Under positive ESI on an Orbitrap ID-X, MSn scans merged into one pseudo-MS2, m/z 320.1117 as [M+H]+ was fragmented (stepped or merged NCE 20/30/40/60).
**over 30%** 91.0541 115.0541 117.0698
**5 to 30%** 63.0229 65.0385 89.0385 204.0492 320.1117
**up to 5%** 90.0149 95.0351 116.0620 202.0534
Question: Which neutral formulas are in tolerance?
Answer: C15H12F3N5 (-0.2 ppm), C17H18FNO2S (+0.6 ppm), C11H18ClN5O4 (-1.0 ppm), C9H14FN7O5 (+1.2 ppm), C12H21F4NS2 (-2.3 ppm); 25 CHNOPSFCl formulas within 5 ppm
Question: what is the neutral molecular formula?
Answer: C15H12F3N5
Question: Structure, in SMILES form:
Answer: FC(F)(F)c1cc(NCC2Cc3ccccc32)n2ncnc2n1
